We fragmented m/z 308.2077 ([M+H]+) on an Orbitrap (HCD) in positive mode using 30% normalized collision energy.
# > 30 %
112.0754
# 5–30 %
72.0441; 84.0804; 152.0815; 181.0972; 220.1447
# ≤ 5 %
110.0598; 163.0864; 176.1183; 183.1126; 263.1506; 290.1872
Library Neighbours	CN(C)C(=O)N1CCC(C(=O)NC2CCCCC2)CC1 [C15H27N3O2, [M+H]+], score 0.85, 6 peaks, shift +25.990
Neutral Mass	307.2008
Candidate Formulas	C15H33NOS2 (+0.2 ppm), C15H25N5O2 (-1.3 ppm), C10H26ClN9 (+1.5 ppm), C14H29NO6 (+3.0 ppm)
Formula	C15H25N5O2
Precursor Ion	C15H26N5O2+
Fragments	181.0972 C9H13N2O2+; 112.0754 C6H10NO+; 84.0804 C5H10N+
Smiles	CCc1nn(C)cc1NC(=O)C1CCN(C(=O)N(C)C)CC1
